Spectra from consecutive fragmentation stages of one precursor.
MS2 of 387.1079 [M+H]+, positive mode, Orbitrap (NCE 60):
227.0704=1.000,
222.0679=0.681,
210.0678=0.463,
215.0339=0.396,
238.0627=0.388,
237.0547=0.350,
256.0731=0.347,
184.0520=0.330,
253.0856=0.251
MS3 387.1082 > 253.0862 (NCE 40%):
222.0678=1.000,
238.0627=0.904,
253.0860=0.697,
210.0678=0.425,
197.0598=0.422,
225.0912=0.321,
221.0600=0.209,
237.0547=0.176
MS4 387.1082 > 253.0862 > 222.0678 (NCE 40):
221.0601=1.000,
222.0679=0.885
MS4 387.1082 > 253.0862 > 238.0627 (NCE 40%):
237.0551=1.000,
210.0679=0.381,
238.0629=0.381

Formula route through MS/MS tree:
C20H19O8+ -(C4H6O5)-> C16H13O3+ -(CH3O)-> C15H10O2+
C20H19O8+ -(C4H6O5)-> C16H13O3+ -(CH3)-> C15H10O3+
Formula: C20H18O8
Smiles: c1(OC)c(C2=CC(=O)OC2CC(=O)O)cc(OC)c(-c2ccc(O)cc2)c1O
